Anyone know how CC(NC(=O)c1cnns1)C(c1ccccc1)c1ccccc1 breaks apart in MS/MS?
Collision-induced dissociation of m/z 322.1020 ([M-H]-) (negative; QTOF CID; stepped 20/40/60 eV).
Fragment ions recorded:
major (over 30%): [165.072 [C13H9-] 167.087 [C13H11-]]
moderate (5 to 30%): [84.986 [C2HN2S-]]
Collision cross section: 177.6
